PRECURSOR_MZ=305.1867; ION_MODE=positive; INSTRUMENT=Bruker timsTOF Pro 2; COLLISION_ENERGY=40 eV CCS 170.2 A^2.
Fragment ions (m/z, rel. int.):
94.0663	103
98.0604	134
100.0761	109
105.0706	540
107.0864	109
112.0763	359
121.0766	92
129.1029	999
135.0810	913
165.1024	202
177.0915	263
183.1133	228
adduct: [M+H]+
formula: C17H24N2O3
smiles: c1ccc(OCCC(=O)N2CCOC3CNCC32)c(C)c1C
name: 1-[(4aR,7aS)-octahydropyrrolo[3,4-b][1,4]oxazin-4-yl]-3-(2,3-dimethylphenoxy)propan-1-one
